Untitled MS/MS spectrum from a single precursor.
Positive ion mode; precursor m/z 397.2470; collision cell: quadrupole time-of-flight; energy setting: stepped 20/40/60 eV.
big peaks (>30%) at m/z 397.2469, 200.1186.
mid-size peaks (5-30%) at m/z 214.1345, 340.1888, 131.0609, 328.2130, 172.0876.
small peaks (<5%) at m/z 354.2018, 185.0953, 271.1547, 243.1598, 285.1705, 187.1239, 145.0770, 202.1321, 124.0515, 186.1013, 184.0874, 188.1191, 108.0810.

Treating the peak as [M+H]+ leaves a neutral of 397.2470 - 1.0073 = 396.2397 Da.
Neutral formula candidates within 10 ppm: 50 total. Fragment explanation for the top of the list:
C17H29FN8O2 -0.1 ppm, 77%
C18H33N6O2P -1.4 ppm, 85%
C20H28N8O +2.8 ppm, 94%
C12H32N10O3S +4.5 ppm, 83%
Formula C20H28N8O matches the most product ion signal (+2.8 ppm, 11 rings plus double bonds).
Main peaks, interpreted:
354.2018 C18H24N7O+, loss of C2H5N
340.1888 C17H22N7O+, loss of C3H7N
328.2130 C18H26N5O+, loss of C2H3N3
214.1345 C13H16N3+, loss of C7H13N5O
200.1186 C12H14N3+, loss of C8H15N5O
172.0876 C10H10N3+, loss of C10H19N5O
131.0609 C8H7N2+, loss of C12H22N6O
Annotated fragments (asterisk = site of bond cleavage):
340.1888 *C(c1ccnc(N2CCCC2)n1)C1(*)CN(C(=O)CCn2cncn2)C1
328.2130 *CCC(=O)N1CC2(CN(C)CC2c2ccnc(N3CCCC3)n2)C1
172.0876 *CC(*)c1ccnc(N2CCCC2)n1
This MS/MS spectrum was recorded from CN1CC(c2ccnc(N3CCCC3)n2)C2(C1)CN(C(=O)CCn1cncn1)C2, which has the formula C20H28N8O.
